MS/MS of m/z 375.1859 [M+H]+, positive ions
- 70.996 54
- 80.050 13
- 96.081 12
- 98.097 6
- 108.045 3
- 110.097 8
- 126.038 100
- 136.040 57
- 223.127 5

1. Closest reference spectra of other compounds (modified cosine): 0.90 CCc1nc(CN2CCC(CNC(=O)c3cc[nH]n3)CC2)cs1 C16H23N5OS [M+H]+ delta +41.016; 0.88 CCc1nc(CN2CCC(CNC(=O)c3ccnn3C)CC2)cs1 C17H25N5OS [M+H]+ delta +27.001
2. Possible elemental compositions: C19H26N4O2S (+2.6 ppm), C12H26F3N6O2P (-5.5 ppm), C12H29ClFN6O2P (+6.4 ppm), C14H24F2N8S (-7.1 ppm), C15H22N10S (+9.8 ppm); 77 CHNOPSFCl formulas within 10 ppm
3. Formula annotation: C19H26N4O2S
4. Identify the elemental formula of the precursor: C19H27N4O2S+
5. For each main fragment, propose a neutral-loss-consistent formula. 136.040 C7H6NO2+, 126.038 C6H8NS+, 80.050 C5H6N+
6. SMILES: CCc1nc(CN2CCC(CNC(=O)c3c(C)ccnc3O)CC2)cs1
7. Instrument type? Bruker timsTOF Pro 2
8. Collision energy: 60 eV
9. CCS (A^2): 187.5
